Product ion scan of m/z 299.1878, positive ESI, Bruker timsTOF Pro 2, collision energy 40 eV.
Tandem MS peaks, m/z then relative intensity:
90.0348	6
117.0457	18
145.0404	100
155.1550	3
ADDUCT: [M+H]+
CANDIDATE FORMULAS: C16H27ClN2O (-2.2 ppm), C17H22N4O (+3.9 ppm), C12H22F4N4 (+8.3 ppm), C10H19FN10 (+9.1 ppm); 16 CHNOPSFCl formulas within 10 ppm
FORMULA: C17H22N4O
PRECURSOR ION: C17H23N4O+
FRAGMENTS: 145.0404 C8H5N2O+, 117.0457 C7H5N2+
SMILES: O=C(c1cccc2cn[nH]c12)N1CCN(C2CCCC2)CC1
NAME: 7-(4-cyclopentylpiperazine-1-carbonyl)-1H-indazole
